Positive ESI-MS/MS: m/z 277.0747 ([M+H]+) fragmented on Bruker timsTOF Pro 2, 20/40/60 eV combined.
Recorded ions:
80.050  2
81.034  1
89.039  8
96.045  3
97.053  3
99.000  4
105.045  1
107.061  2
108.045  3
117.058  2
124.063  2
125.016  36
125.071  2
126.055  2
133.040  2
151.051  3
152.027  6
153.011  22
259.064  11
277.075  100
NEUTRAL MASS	276.0666
DIAGNOSTIC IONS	125.016 = chlorobenzyl
FORMULA	C14H13ClN2O2
SMILES	Cc1c(Cl)cccc1C(=O)Nc1c[nH]c(=O)c(C)c1
NAME	3-chloro-2-methyl-N-(5-methyl-6-oxo-1,6-dihydropyridin-3-yl)benzamide
